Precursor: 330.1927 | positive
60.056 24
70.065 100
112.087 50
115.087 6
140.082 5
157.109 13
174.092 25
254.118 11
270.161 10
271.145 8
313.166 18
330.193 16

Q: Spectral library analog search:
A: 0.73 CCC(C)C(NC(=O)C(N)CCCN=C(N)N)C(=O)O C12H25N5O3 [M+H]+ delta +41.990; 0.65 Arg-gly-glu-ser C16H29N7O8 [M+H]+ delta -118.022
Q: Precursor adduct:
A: [M+H]+
Q: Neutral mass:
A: 329.1852
Q: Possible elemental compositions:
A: C17H23N5O2 (+0.8 ppm), C11H29Cl2N7 (-2.2 ppm), C14H27ClF3N3 (+2.6 ppm), C15H28N3O3P (-4.3 ppm); 14 CHNOPSFCl formulas within 5 ppm
Q: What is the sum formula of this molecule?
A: C17H23N5O2
Q: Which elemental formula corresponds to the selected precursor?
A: C17H24N5O2+
Q: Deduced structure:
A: COc1cc(NC(=O)C(N)CCCN=C(N)N)cc2ccccc12
Q: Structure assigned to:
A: H-Arg-4MbetaNA
Q: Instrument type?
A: Orbitrap ID-X
Q: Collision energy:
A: NCE 30%
